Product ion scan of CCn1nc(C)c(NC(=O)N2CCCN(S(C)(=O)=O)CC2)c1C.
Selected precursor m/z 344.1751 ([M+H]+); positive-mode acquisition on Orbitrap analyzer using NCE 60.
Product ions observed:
mass/charge|Abundance
69.044|7
70.065|4
95.060|6
101.107|7
109.039|2
121.040|3
138.066|60
166.098|100
